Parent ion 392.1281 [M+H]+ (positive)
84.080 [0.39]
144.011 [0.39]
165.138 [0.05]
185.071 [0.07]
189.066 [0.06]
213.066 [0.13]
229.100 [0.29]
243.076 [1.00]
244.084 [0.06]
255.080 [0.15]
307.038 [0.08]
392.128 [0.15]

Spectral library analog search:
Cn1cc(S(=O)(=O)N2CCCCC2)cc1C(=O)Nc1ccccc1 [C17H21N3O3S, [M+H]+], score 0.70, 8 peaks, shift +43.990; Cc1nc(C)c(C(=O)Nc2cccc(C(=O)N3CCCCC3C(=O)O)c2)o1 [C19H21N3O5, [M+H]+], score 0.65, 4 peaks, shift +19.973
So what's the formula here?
C18H21N3O5S
Give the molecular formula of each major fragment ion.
307.038 C13H11N2O5S+, 255.080 C11H15N2O3S+, 243.076 C13H11N2O3+, 229.100 C10H17N2O2S+, 213.066 C12H9N2O2+, 185.071 C11H9N2O+, 144.011 C5H6NO2S+, 84.080 C5H10N+
What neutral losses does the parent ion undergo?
C5H11N (piperidine) to 307.038
What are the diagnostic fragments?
84.080 = tetrahydropyridinium (piperidine type)
Assigned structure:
Cn1cc(S(=O)(=O)N2CCCCC2)cc1C(=O)Nc1ccc2c(c1)OCO2
Instrument:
Orbitrap ID-X
Energy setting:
NCE 30
